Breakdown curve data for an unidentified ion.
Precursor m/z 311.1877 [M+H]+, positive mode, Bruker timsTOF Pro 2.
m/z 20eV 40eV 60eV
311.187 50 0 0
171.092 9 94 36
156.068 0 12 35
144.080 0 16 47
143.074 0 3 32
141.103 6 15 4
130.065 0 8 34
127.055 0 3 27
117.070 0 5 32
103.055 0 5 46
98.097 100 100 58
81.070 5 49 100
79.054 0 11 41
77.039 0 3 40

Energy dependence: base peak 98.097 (C6H12N+) at low CE -> 81.070 (C6H9+) at high CE.
FORMULA: C18H22N4O
SMILES: CC(NC(=O)N1CC2CCC1C2)c1cccc(-n2cccn2)c1
